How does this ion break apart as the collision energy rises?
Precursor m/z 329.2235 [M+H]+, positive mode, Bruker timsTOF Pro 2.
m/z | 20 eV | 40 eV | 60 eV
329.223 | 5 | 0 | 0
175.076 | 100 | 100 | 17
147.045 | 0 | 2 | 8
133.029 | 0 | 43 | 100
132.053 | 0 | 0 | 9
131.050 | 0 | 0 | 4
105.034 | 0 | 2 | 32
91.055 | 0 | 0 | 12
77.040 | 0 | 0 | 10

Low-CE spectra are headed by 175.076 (C11H11O2+); high-CE spectra are headed by 133.029 (C8H5O2+).
fragments	175.076 C11H11O2+, 133.029 C8H5O2+, 105.034 C7H5O+, 91.055 C7H7+
formula	C20H28N2O2
smiles	CCC(CC)CN(CCC#N)C(=O)c1cccc2c1OC(C)(C)C2
